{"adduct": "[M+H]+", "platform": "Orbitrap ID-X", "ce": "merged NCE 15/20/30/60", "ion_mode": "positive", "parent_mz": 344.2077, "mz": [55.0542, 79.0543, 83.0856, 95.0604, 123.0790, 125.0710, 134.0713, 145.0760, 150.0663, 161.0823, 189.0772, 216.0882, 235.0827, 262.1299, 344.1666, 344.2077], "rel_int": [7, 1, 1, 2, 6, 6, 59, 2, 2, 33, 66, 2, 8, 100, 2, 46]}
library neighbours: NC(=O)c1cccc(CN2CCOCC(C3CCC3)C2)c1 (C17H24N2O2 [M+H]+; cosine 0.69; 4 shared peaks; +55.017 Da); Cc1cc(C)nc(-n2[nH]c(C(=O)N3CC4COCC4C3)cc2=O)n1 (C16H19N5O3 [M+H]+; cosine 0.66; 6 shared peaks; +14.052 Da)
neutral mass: 343.2008
candidate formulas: C18H25N5O2 (-1.2 ppm), C13H26ClN9 (+1.3 ppm), C9H27FN9O2P (-1.5 ppm), C13H25F4N5O (+2.6 ppm), C17H29NO6 (+2.7 ppm); 15 CHNOPSFCl formulas within 5 ppm
formula: C18H25N5O2
fragments: 262.1299 C12H16N5O2+, 189.0772 C9H9N4O+, 134.0713 C7H8N3+
groups: amide, pyrazole, pyrimidine
smiles: CCN(C(=O)c1cc(=O)n(-c2nc(C)cc(C)n2)[nH]1)C1CCCCC1
